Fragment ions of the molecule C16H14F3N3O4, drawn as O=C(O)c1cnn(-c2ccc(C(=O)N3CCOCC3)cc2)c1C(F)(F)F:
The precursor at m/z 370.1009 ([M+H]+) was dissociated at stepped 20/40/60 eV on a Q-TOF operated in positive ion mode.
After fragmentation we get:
152.0314  0.03
159.0355  0.03
170.0246  0.02
191.0423  0.03
209.0330  0.02
235.0318  0.02
255.0383  0.09
283.0338  1.00
370.1015  0.29
Collision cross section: 184.7
